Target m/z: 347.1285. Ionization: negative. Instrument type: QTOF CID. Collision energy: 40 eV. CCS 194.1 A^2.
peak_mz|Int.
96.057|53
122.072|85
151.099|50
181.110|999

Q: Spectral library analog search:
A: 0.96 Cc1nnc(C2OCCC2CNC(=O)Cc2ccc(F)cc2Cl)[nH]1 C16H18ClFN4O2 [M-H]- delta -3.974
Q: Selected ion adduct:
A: [M-H]-
Q: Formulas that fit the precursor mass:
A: C17H21ClN4O2 (+1.4 ppm), C17H23F3O2S (-3.8 ppm), C10H23F2N4O5P (-4.7 ppm), C13H25N4O3PS (-7.8 ppm); 82 CHNOPSFCl formulas within 10 ppm
Q: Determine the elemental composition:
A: C17H21ClN4O2
Q: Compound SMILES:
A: Cc1ccc(CC(=O)NCC2CCOC2c2nnc(C)[nH]2)c(Cl)c1
Q: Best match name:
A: 2-(2-chloro-4-methylphenyl)-N-{[(2S,3S)-2-(5-methyl-4H-1,2,4-triazol-3-yl)oxolan-3-yl]methyl}acetamide
